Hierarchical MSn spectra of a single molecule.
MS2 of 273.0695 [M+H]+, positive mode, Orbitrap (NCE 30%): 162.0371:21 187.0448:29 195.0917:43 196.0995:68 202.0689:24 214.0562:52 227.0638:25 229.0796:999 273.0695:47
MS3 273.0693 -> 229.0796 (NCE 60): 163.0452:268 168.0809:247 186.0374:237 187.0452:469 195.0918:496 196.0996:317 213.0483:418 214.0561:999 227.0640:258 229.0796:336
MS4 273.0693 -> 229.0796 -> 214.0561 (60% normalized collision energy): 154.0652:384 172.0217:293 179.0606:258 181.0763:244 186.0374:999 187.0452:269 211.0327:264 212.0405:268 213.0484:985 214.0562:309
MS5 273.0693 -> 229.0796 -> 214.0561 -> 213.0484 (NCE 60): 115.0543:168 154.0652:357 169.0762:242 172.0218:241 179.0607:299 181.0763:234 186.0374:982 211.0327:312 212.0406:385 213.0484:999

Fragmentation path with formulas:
C14H13N2O2S+ -(CO2)-> C13H13N2S+ -(CH3)-> C12H10N2S+ -(H)-> C12H9N2S+
Deduce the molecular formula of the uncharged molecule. C14H12N2O2S
Annotated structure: Cc1cc(C)c2c(-n3cccc3)c(C(=O)O)sc2n1
